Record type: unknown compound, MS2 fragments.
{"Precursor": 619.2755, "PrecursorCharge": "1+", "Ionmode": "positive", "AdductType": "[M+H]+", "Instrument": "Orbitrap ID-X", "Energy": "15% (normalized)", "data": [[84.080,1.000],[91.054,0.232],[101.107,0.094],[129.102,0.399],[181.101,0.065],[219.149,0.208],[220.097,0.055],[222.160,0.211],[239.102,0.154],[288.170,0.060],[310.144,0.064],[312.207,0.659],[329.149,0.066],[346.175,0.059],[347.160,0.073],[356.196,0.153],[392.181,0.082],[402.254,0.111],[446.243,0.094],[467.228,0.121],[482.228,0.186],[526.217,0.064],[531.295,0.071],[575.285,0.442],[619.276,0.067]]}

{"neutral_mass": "618.2690", "precursor_ion": "C33H39N4O8+", "fragments": "575.285 C32H39N4O6+, 312.207 C19H26N3O+, 129.102 C6H13N2O+, 91.054 C7H7+, 84.080 C5H10N+", "neutral_losses": "CO2 (carbon dioxide) to 575.285", "diagnostic_ions": "91.054 = benzyl/tropylium", "formula": "C33H38N4O8", "rdbe": "17", "groups": "carboxylic acid; amide; carbamate; benzene ring", "smiles": "O=C(CCC(NC(=O)OCc1ccccc1)C(=O)O)NCCCCC(NC(=O)OCc1ccccc1)C(=O)Nc1ccccc1"}
